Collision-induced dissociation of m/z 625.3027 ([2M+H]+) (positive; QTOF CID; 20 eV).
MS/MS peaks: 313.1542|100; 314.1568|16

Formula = C18H20N2O3
Fragments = 313.1542 C18H21N2O3+
